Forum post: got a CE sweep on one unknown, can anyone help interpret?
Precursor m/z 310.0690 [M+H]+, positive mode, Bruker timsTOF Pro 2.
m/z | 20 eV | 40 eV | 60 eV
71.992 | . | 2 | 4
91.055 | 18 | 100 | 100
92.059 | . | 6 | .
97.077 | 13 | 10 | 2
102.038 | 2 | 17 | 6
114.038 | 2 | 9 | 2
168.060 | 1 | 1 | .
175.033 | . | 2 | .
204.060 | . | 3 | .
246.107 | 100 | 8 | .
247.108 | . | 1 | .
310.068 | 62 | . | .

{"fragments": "91.055 C7H7+", "formula": "C13H15N3O2S2", "smiles": "O=S(=O)(Cc1ccccc1)c1nnc(N2CCCC2)s1"}
